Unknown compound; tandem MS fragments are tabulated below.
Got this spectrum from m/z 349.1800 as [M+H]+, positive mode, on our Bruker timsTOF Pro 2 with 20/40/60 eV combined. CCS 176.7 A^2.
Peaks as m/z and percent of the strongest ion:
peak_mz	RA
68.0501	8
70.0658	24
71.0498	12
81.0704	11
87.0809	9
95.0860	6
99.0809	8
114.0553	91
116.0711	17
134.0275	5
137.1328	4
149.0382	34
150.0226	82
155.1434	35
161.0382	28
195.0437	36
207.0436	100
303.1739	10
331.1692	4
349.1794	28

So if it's [M+H]+, the molecule itself is 349.1800 - 1.0073 = 348.1727 Da.
Accurate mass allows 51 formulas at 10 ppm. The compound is C15H28N2O5S (+2.4 ppm, 3 rings plus double bonds).
Fragment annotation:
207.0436 C6H11N2O4S+, loss of C9H18O
195.0437 C5H11N2O4S+, loss of C10H18O
161.0382 C5H9N2O2S+, loss of C10H20O3
155.1434 C10H19O+, loss of C5H10N2O4S
150.0226 C4H8NO3S+, loss of C11H21NO2
149.0382 C4H9N2O2S+, loss of C11H20O3
116.0711 C5H10NO2+, loss of C10H19NO3S
114.0553 C5H8NO2+, loss of C10H21NO3S
70.0658 C4H8N+, loss of C11H21NO5S; pyrrolinium (proline/pyrrolidine immonium)
Cleaved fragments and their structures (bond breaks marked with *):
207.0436 *CNS(=O)(=O)N1CCCC1C(=O)O
195.0437 *NS(=O)(=O)N1CCCC1C(=O)O
161.0382 *CNS(=O)(=O)N1CCCC1*
155.1434 *CC1CCCOC1C(C)(C)C
Match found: C15H28N2O5S / C1COC(C(C)(C)C)C(CNS(=O)(=O)N2CCCC2C(=O)O)C1
